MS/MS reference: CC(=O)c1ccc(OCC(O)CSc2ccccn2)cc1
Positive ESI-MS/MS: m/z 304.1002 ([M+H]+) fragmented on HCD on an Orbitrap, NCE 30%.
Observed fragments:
+++ (>30%): 286.0897, 168.0476, 150.0370, 112.0213, 43.0178 | ++ (5-30%): 304.1004, 244.0790, 175.0753, 151.0446, 136.0213, 133.0643, 131.0491
